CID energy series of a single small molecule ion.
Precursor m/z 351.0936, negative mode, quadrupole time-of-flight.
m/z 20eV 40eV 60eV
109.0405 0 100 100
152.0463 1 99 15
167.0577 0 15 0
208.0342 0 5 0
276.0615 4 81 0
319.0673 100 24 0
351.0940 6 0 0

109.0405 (C5H5N2O-) becomes the base peak at high energy, while 319.0673 (C14H12FN4O2S-) holds that role at low energy.
{"adduct": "[M-H]-", "fragments": "319.0673 C14H12FN4O2S-; 276.0615 C13H11FN3OS-; 109.0405 C5H5N2O-", "formula": "C15H17FN4O3S", "smiles": "COC(=O)NC(C)(C)C(=O)Nc1nnc(Cc2ccc(F)cc2)s1"}
